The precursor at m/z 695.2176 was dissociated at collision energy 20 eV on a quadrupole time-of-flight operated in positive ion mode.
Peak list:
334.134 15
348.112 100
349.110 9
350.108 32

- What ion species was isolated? [2M+H]+
- State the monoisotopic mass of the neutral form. 347.1037
- Candidate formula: C17H18ClN3O3
- Unsaturation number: 10
